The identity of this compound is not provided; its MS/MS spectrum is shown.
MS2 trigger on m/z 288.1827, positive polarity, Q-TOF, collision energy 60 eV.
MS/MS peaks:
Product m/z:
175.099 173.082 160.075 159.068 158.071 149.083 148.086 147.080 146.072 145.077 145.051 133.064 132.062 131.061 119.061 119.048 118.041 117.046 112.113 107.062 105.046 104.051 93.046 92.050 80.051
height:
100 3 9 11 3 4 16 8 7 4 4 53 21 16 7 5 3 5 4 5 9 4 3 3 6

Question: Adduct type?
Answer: [M+H]+
Question: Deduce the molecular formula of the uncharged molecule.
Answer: C15H21N5O
Question: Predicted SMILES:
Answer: CC(Nc1ccnc2c1cnn2C)C(=O)N1CCCCC1
